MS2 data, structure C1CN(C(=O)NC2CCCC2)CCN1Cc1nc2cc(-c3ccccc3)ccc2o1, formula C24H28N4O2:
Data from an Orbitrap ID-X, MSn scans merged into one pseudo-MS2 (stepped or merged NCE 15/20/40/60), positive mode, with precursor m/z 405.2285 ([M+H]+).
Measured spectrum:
peak,m/z,I [%],annotation
1,99.0916,100,C5H11N2+
2,294.1603,64,C18H20N3O+
3,70.0651,23,C4H8N+
4,56.0495,20,C3H6N+
5,42.0339,6,C2H4N+
6,44.0495,5,C2H6N+
7,84.0682,4,C4H8N2+
